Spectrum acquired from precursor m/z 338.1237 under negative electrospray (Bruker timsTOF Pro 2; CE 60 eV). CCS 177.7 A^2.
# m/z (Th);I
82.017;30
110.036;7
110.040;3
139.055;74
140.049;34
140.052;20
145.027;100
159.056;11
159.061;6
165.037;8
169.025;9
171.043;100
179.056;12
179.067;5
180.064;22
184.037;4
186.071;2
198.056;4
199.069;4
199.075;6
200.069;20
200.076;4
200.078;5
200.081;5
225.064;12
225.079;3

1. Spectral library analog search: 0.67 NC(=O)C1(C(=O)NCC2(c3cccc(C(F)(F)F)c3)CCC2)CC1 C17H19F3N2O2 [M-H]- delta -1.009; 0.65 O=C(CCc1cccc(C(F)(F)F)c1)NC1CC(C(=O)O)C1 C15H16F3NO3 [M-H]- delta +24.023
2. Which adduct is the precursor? [M-H]-
3. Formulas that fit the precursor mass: C15H16F3N5O (+0.8 ppm), C12H17F4N5O2 (-2.5 ppm), C13H21F3N3O2P (-4.0 ppm), C10H19F2N7O2S (+6.1 ppm), C13H18FN7OS (+9.5 ppm); 51 CHNOPSFCl formulas within 10 ppm
4. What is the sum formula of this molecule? C15H16F3N5O
5. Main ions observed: 200.069 C10H9F3N-; 199.075 C11H10F3-; 179.067 C11H9F2-; 171.043 C9H6F3-; 169.025 C9H4F3-; 159.061 C11H8F-; 145.027 C7H4F3-; 139.055 C11H7-
6. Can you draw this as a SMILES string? O=C(Cn1cnnn1)NCC1(c2cccc(C(F)(F)F)c2)CCC1
